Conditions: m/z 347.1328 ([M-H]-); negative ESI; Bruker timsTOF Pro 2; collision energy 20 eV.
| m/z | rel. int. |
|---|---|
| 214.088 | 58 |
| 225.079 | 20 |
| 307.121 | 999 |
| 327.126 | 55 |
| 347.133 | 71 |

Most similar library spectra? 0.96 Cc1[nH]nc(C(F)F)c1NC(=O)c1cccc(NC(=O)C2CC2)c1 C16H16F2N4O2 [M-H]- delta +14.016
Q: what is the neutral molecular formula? C17H18F2N4O2
Which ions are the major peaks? 327.126 C17H16FN4O2-; 307.121 C17H15N4O2-
Putative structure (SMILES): C(=O)(Nc1cccc(C(=O)Nc2c(C(F)F)n[nH]c2C)c1)C1CC1C
